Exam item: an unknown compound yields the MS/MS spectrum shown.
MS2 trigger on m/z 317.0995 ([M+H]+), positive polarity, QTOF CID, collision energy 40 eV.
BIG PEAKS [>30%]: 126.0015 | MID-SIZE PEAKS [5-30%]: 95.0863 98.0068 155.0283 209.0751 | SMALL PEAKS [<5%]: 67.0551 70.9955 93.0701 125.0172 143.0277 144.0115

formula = C13H20N2O3S2
groups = amide; sulfone; piperidine
smiles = Cc1cc(C(=O)N2CCCCC2CCS(C)(=O)=O)ns1
